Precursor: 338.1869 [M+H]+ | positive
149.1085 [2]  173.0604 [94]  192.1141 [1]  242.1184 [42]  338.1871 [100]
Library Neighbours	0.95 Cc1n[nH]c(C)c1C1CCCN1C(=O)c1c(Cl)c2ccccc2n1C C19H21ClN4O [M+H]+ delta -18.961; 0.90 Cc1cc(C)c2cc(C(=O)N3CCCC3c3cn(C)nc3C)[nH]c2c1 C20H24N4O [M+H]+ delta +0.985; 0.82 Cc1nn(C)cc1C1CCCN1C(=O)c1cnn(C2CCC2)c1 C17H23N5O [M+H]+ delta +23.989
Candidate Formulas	C20H23N3O2 (+1.8 ppm), C10H24FN9OS (-3.7 ppm), C15H23F4N3O (+5.6 ppm); 29 CHNOPSFCl formulas within 10 ppm
Formula	C20H23N3O2
Smiles	Cc1n[nH]c(C)c1C1CCCN1C(=O)c1oc2c(C)cccc2c1C
Instrument	Bruker timsTOF Pro 2
Collision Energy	20 eV
Ccs	189.5
